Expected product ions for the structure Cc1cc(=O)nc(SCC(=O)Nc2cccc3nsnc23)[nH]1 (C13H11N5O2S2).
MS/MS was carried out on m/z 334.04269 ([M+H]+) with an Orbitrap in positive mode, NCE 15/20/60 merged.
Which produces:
183.02232 100 C7H7N2O2S+
96.04409 73
155.02726 19 C6H7N2OS+
334.04242 12 C13H12N5O2S2+
55.01760 11
